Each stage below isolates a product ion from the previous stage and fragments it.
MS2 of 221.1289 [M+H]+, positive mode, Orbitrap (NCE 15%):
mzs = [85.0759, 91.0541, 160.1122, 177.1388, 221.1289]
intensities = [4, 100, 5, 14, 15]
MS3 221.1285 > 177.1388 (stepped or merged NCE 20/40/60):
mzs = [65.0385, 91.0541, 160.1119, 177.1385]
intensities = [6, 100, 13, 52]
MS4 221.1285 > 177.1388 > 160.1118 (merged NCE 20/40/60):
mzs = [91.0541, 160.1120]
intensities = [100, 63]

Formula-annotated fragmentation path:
C12H17N2O2+ -(CO2)-> C11H17N2+ -(H3N)-> C11H14N+
Question: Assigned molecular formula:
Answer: C12H16N2O2
Question: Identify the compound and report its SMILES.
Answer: NC1CCN(C(=O)OCc2ccccc2)C1
